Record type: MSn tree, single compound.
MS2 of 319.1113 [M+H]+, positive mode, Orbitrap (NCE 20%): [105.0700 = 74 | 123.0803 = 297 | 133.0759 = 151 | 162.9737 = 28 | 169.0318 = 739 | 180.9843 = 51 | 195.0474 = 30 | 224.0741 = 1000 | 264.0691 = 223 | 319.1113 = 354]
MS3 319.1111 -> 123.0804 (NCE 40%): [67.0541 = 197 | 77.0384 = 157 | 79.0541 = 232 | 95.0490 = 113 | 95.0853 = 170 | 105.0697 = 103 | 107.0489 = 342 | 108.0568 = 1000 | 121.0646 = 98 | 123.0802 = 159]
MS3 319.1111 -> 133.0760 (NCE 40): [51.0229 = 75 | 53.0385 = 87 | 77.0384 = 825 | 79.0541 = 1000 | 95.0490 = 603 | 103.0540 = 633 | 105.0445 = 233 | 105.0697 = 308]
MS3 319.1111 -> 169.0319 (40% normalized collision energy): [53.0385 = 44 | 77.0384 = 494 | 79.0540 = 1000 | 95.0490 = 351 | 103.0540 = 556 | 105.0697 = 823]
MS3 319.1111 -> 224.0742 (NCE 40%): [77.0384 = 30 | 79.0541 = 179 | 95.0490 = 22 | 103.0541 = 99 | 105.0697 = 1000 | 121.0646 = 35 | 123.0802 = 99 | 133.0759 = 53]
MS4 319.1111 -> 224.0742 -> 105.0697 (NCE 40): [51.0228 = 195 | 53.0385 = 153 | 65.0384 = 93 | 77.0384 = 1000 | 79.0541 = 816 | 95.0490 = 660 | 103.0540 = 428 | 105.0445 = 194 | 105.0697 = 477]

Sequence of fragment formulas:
C16H19N2O3S+ -(C8H10O3S)-> C8H9N2+
C16H19N2O3S+ -(C8H10N2O)-> C8H9O2S+
C16H19N2O3S+ -(C5H5NO)-> C11H14NO2S+ -(C3H5NO2S)-> C8H9+
Question: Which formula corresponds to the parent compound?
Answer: C16H18N2O3S
Question: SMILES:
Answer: Cc1ccc(C)c(S(=O)(=O)N2CC(Oc3ccncc3)C2)c1
